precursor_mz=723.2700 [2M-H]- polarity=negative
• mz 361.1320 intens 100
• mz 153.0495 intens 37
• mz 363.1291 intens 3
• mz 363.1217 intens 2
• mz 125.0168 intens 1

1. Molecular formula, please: C15H21F3N4OS
2. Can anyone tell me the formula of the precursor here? C30H41F6N8O2S2-
3. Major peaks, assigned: 361.1320 C15H20F3N4OS-, 153.0495 C7H9N2S-
4. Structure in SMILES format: O=C(NCC1CCN(CC(F)(F)F)C1)Nc1nc(C2CCC2)cs1
5. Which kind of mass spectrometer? Bruker timsTOF Pro 2
6. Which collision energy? stepped 20/40/60 eV
7. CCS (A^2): 255.9
